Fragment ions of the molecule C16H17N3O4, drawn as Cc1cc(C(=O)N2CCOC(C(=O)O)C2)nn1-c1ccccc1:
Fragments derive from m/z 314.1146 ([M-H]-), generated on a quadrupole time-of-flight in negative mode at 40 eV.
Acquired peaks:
92.0504=1000
157.0773=734
116.0519=223
175.0790=23
224.1356=23
CCS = 185.0
